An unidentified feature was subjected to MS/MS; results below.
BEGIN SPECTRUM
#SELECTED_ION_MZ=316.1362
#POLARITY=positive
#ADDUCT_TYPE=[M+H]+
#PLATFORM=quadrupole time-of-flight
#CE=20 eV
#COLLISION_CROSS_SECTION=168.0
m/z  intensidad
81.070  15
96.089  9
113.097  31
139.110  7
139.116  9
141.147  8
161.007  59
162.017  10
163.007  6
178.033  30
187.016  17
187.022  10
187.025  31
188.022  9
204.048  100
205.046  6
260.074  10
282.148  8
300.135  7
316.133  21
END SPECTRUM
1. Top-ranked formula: C18H21NO2S
2. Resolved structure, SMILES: CC1(C)CC(NC(=O)c2cscc2-c2ccccc2)CCO1
